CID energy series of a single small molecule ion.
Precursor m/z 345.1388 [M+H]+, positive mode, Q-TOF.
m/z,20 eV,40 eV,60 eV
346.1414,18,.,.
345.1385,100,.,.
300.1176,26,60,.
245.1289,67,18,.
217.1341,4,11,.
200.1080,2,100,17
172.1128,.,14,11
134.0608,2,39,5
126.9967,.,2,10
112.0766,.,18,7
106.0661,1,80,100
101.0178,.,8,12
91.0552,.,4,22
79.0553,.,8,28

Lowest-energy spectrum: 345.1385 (C17H21N4O2S+) on top. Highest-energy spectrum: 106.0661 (C7H8N+) on top.
- Peak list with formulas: 300.1176 C16H18N3OS+; 245.1289 C14H17N2O2+; 217.1341 C13H17N2O+; 200.1080 C13H14NO+; 172.1128 C12H14N+; 134.0608 C8H8NO+; 112.0766 C6H10NO+; 106.0661 C7H8N+
- Assigned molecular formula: C17H20N4O2S
- Which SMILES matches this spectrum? NC(=O)C(c1ccccc1)N1CCC(C(=O)Nc2nccs2)CC1
- Which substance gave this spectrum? 1-[carbamoyl(phenyl)methyl]-N-(1,3-thiazol-2-yl)piperidine-4-carboxamide
